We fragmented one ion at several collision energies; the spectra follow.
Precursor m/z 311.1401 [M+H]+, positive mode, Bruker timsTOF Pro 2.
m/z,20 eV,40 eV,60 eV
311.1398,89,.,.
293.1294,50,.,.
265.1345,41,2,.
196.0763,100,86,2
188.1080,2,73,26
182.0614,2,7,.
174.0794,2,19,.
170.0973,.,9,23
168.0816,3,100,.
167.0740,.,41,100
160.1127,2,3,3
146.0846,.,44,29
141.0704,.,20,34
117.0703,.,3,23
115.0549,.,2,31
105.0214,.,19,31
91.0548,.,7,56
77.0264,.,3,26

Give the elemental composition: C18H18N2O3. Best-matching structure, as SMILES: O=C(O)c1ccc(C(=O)N2CCCC2Cc2ccccc2)cn1.
